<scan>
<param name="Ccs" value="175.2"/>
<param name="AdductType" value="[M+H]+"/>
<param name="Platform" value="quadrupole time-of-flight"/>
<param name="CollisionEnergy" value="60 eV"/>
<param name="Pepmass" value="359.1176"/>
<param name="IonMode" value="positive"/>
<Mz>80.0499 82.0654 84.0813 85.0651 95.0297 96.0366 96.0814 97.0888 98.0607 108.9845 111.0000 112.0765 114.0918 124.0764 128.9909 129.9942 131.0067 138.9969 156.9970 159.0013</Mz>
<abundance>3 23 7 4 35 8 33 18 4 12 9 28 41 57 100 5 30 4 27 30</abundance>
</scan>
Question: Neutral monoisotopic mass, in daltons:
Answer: 358.1096
Question: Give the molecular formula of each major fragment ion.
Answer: 159.0013 C7H5ClFO+, 128.9909 C6H3ClF+, 114.0918 C6H12NO+, 96.0814 C6H10N+, 95.0297 C6H4F+
Question: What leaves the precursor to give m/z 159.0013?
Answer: C9H16N2O3
Question: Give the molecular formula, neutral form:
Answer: C16H20ClFN2O4
Question: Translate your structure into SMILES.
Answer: CNC(=O)C1(COC)CCCN1C(=O)COc1ccc(Cl)c(F)c1
